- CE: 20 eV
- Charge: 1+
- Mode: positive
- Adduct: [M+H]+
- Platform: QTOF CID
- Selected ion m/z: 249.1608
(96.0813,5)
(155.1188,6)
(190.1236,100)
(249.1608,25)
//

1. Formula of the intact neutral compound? C14H20N2O2
2. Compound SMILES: C(C(=O)NC)N1CCCC1COc1ccccc1
